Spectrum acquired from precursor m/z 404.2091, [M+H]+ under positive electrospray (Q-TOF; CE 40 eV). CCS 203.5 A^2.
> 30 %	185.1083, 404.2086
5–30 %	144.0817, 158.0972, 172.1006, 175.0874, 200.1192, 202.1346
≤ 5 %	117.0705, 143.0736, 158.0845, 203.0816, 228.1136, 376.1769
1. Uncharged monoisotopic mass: 403.2008
2. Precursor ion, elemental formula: C23H26N5O2+
3. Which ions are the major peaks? 185.1083 C12H13N2+; 175.0874 C10H11N2O+; 144.0817 C10H10N+
4. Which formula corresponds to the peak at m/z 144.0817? C10H10N+
5. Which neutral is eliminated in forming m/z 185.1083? C11H13N3O2
6. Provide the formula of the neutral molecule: C23H25N5O2
7. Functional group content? amide; benzene ring; imidazole
8. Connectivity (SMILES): CCn1c(=O)n(CC(=O)NC(C)c2ccc(-n3ccnc3C)cc2)c2ccccc21
